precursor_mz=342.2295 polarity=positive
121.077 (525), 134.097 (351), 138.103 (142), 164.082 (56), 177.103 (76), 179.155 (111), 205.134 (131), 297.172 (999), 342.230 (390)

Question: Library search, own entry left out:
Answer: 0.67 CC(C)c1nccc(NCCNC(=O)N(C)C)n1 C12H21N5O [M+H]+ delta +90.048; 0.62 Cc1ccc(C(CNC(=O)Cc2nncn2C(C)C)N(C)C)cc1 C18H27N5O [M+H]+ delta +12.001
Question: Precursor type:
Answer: [M+H]+
Question: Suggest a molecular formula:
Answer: C19H27N5O
Question: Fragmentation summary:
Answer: 297.172 C17H21N4O+; 205.134 C12H17N2O+; 179.155 C11H19N2+; 177.103 C10H13N2O+; 164.082 C8H10N3O+; 138.103 C7H12N3+; 134.097 C9H12N+; 121.077 C7H9N2+
Question: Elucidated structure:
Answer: O=C(NCC(c1ccc(C)cc1)N(C)C)NC1CCCc2cn[nH]c21
Question: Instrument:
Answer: Bruker timsTOF Pro 2
Question: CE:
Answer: 20 eV
Question: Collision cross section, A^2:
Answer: 188.2
